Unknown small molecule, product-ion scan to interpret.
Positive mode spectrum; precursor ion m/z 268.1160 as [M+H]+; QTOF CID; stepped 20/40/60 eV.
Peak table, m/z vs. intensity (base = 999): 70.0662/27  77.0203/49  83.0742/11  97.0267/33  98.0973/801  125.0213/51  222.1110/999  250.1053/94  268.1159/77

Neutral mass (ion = [M+H]+): 268.1160 - 1.0073 = 267.1087 Da.
14 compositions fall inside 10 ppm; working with C11H16F3NO3 (+1.9 ppm; RDBE 3).
Assigned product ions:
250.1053 C11H15F3NO2+, loss of water (H2O)
222.1110 C10H15F3NO+, loss of formic acid (or H2O + CO) (CH2O2)
125.0213 C4H4F3O+, loss of C7H13NO2
98.0973 C6H12N+, loss of C5H5F3O3
77.0203 C3H3F2+, loss of C8H14FNO3
This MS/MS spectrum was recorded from CC1(C(=O)O)CCCN(C(=O)CCC(F)(F)F)C1, which has the formula C11H16F3NO3.
